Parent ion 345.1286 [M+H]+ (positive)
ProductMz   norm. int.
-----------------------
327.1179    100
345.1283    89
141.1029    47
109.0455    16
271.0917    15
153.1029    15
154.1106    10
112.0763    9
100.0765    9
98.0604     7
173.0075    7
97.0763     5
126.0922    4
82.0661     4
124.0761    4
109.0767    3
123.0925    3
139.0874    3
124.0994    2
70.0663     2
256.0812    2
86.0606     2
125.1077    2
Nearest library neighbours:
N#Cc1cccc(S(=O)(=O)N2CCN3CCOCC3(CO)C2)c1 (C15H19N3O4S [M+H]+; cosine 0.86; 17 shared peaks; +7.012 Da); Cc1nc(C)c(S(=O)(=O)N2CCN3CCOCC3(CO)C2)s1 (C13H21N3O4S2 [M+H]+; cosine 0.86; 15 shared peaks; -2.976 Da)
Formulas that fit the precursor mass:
C15H21FN2O4S (+2.1 ppm), C15H22ClFN4S (-7.1 ppm), C15H24ClF3OS (+7.2 ppm); 83 CHNOPSFCl formulas within 10 ppm
Which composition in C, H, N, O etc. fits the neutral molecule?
C15H21FN2O4S
What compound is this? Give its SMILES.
Cc1cc(F)ccc1S(=O)(=O)N1CCN2CCOCC2(CO)C1
Identity:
[8-(4-fluoro-2-methylbenzenesulfonyl)-octahydropyrazino[2,1-c][1,4]oxazin-9a-yl]methanol
Instrument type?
Bruker timsTOF Pro 2
Energy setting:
20/40/60 eV combined
CCS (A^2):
173.0
